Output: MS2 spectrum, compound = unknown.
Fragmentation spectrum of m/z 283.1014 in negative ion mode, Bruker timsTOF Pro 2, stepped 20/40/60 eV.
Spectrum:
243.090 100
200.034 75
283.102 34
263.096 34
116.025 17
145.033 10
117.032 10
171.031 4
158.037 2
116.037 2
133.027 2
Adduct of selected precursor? [M-H]-
Formula, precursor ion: C12H13F2N4O2-
Neutral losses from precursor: FH (hydrogen fluoride) to 263.096
Assigned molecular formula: C12H14F2N4O2
SMILES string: CC(C)N(CC(F)F)C(=O)c1cccn2c(=O)[nH]nc12
